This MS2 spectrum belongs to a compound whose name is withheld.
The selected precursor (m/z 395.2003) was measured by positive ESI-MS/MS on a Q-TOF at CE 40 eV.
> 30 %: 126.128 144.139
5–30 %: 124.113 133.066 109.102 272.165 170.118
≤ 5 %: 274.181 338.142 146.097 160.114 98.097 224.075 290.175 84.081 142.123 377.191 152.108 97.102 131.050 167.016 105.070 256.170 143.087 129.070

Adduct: [M+H]+
Formula: C20H30N2O4S
Smiles: CCC1(CO)CCCN(C(=O)CCc2ccc(S(=O)(=O)NC3CC3)cc2)C1
